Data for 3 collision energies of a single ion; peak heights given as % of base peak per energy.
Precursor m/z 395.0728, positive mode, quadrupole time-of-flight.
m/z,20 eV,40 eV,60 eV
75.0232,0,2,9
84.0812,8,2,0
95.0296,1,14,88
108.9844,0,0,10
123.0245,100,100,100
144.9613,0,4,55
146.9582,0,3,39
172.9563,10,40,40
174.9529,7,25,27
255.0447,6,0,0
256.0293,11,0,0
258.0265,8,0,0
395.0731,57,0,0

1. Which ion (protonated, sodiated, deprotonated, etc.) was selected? [M+H]+
2. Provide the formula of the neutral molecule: C19H17Cl2FN2O2
3. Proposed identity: N-[1-(3,4-dichlorobenzoyl)piperidin-4-yl]-4-fluorobenzamide
4. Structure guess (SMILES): O=C(NC1CCN(C(=O)c2ccc(Cl)c(Cl)c2)CC1)c1ccc(F)cc1
